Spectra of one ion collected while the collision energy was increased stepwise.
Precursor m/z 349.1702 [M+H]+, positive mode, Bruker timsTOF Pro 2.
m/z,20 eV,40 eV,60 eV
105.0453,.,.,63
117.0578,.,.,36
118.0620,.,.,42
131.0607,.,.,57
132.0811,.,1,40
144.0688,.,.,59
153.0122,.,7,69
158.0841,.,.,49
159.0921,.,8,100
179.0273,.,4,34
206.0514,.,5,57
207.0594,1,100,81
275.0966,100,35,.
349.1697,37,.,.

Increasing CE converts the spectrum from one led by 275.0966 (C13H15N4OS+) to one led by 159.0921 (C10H11N2+).
Assigned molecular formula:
C17H24N4O2S
Putative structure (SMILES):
CC(C)(C)S(=O)(=O)c1ccc(N2CCC(n3cccn3)CC2)cn1
State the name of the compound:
2-(2-methylpropane-2-sulfonyl)-5-[4-(1H-pyrazol-1-yl)piperidin-1-yl]pyridine
